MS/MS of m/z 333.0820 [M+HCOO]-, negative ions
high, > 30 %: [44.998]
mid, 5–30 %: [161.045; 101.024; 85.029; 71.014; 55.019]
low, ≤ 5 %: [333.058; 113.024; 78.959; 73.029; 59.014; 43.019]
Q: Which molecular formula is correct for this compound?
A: C12H16O8
Q: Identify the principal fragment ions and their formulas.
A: 161.045 C6H9O5-; 71.014 C3H3O2-; 44.998 CHO2-
Q: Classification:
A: Organic oxygen compounds > Organooxygen compounds > Carbohydrates and carbohydrate conjugates
Q: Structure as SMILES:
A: Cc1occc(=O)c1OC1OC(CO)C(O)C(O)C1O
Q: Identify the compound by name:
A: Dianthoside
Q: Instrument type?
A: Orbitrap ID-X, MSn scans merged into one pseudo-MS2
Q: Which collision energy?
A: stepped or merged NCE 15/20/40/60
